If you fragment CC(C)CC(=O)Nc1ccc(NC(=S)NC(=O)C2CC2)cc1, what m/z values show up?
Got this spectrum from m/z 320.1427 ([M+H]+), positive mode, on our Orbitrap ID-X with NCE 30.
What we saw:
[252.1164, 100]; [235.0899, 81]; [86.0598, 75]; [193.1334, 37]; [69.0333, 15]; [151.0322, 7]; [44.0131, 7]; [43.0542, 5]; [58.0650, 4]; [218.1285, 3]; [93.0571, 3]; [41.0386, 3]
